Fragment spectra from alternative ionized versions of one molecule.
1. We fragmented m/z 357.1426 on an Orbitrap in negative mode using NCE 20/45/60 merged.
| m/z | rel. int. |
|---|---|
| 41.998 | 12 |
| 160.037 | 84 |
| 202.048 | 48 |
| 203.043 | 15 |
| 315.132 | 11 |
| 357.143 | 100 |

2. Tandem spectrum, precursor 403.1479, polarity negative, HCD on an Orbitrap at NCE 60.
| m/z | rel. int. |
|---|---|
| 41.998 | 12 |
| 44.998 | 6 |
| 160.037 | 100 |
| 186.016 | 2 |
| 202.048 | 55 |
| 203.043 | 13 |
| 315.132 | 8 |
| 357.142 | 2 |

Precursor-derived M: 358.1499 from 357.1426 as [M-H]-; 358.1497 from 403.1479 as [M+HCOO]-.
Molecular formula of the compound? C17H21F3N2O3. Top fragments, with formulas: from the [M-H]- precursor, 315.132 C15H18F3N2O2-; 203.043 C8H6F3N2O-; 202.048 C9H7F3NO-; 160.037 C7H5F3N-; 41.998 CNO-. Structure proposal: C1CC(CO)CCC1NC(=O)c1cc(NC(C)=O)cc(C(F)(F)F)c1.
